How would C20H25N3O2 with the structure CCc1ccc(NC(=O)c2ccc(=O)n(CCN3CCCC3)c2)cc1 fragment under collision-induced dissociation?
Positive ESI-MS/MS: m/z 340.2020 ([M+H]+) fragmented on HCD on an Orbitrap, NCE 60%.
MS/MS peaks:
tall (>30%):
98.096 [C6H12N+]; 269.129 [C16H17N2O2+]
medium (5-30%):
56.049 [C3H6N+]; 120.044 [C7H6NO+]; 121.052 [C7H7NO+]; 122.059 [C7H8NO+]; 138.054 [C7H8NO2+]; 226.086 [C14H12NO2+]
